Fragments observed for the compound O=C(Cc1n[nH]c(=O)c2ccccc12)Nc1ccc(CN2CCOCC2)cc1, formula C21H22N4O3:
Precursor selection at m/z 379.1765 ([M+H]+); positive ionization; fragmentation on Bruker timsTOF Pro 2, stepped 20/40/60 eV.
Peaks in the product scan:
379.1766 3 C21H23N4O3+
292.1086 80 C17H14N3O2+
159.0557 22 C9H7N2O+
132.0451 4 C8H6NO+
106.0655 100 C7H8N+
103.0549 7 C8H7+
79.0541 2 C6H7+
77.0384 4 C6H5+
CCS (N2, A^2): 179.0
